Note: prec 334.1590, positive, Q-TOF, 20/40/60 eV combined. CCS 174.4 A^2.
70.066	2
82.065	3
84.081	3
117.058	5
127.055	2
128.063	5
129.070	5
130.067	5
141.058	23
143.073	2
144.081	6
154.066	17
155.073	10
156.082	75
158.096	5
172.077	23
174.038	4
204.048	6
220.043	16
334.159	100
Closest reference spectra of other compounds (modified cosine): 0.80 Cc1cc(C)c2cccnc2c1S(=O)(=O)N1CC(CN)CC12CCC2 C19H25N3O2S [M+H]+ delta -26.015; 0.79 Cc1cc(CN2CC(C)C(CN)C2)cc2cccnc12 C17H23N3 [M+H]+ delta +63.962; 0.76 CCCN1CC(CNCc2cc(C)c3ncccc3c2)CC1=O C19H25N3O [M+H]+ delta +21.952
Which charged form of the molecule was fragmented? [M+H]+
Theoretical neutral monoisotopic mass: 333.1511
Possible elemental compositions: C8H25FN7O2PS (+1.5 ppm), C17H23N3O2S (+1.9 ppm), C12H21F2N7S (-9.0 ppm); 47 CHNOPSFCl formulas within 10 ppm
Provide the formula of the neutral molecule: C17H23N3O2S
MS2 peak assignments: 156.082 C11H10N+, 154.066 C11H8N+, 141.058 C10H7N+
Which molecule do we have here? ({1-[(5,7-dimethylquinolin-8-yl)sulfonyl]pyrrolidin-3-yl}methyl)(methyl)amine
Assigned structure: CNCC1CCN(S(=O)(=O)c2c(C)cc(C)c3cccnc23)C1
